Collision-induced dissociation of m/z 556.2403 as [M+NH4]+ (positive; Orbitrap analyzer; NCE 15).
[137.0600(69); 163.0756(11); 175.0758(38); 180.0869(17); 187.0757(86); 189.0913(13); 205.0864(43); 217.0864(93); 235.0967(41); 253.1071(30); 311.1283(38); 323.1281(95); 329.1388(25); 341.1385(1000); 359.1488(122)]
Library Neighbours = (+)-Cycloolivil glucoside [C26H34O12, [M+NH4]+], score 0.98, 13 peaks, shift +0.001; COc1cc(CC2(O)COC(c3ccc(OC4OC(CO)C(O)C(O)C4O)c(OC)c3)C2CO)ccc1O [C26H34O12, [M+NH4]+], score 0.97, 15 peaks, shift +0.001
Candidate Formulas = C23H37F2N2O6PS (-2.5 ppm), C27H39Cl2F3OS (+2.6 ppm), C26H34O12 (+2.7 ppm), C16H37F2N8O4PS2 (-3.7 ppm), C20H38F3N2O7PS (-4.6 ppm); 224 CHNOPSFCl formulas within 5 ppm
Formula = C26H34O12
